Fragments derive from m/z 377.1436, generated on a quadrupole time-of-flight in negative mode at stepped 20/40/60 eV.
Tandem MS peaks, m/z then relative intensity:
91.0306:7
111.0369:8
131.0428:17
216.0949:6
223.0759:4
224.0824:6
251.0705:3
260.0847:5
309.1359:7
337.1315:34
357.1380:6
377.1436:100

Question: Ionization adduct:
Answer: [M-H]-
Question: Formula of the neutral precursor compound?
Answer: C18H20F2N4O3
Question: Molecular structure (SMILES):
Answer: Cc1ccc(NC(=O)c2cnn(C)c2C(F)F)cc1C(=O)N1CCOCC1
